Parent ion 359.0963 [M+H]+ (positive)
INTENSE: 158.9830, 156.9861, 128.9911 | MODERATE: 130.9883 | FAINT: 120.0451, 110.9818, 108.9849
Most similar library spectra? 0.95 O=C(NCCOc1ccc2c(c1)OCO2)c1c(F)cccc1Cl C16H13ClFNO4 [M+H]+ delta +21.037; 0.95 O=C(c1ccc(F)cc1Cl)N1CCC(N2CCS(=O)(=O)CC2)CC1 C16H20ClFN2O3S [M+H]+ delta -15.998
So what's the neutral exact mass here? 358.0884
Formula: C19H16ClFN2O2
Functional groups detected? amide; benzene ring; piperidine; aryl fluoride; aryl chloride
Structure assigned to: 2-[1-(4-chloro-2-fluorobenzoyl)piperidin-2-yl]-1,3-benzoxazole
Structural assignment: O=C(c1ccc(Cl)cc1F)N1CCCCC1c1nc2ccccc2o1
Instrument: Bruker timsTOF Pro 2
Which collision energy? 60 eV
Collision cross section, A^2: 181.8
